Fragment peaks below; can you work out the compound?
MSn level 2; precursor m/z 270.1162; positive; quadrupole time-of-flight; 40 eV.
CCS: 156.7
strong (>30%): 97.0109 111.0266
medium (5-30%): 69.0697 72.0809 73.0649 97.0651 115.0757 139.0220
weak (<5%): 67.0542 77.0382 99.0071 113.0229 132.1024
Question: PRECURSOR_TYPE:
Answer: [M+H]+
Question: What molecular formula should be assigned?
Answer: C13H19NO3S
Question: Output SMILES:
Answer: CCC(C)(CC(=O)O)NC(=O)CCc1ccsc1
